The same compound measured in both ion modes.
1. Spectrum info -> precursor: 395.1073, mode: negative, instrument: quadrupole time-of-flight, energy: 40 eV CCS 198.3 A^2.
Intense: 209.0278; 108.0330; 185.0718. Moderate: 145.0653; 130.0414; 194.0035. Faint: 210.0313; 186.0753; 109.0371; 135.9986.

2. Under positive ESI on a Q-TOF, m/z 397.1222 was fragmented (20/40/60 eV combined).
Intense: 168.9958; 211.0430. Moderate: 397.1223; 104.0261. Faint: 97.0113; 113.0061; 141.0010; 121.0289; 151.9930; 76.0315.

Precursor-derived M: 396.1146 from 395.1073 as [M-H]-; 396.1149 from 397.1222 as [M+H]+.
Molecular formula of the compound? C21H20N2O4S
Write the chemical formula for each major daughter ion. from the [M+H]+ precursor, 211.0430 C10H11O3S+; 168.9958 C7H5O3S+; 104.0261 C7H4O+; 97.0113 C5H5S+
SMILES: CCCS(=O)(=O)c1ccccc1C(=O)Nc1ccc(Oc2ccccc2)cn1
